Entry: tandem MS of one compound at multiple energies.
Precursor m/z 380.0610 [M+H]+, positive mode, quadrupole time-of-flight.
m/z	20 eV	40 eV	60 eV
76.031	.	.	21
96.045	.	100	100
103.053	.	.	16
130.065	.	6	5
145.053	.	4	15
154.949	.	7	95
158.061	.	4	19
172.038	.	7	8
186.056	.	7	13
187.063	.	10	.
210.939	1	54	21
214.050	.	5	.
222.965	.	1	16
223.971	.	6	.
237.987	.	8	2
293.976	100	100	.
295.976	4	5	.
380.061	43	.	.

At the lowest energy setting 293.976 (C12H9BrNO3+) is the base peak; at the highest, 96.045 (C5H6NO+) is.
MS2 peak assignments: 293.976 C12H9BrNO3+, 222.965 C9H6BrNO+, 210.939 C8H4BrO2+, 187.063 C11H9NO2+, 186.056 C11H8NO2+, 158.061 C10H8NO+, 154.949 C6H4Br+, 96.045 C5H6NO+. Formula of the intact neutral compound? C16H18BrN3O3. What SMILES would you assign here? Cc1cc(COc2ccc(C(=O)N3CCC(N)C3)cc2Br)no1.
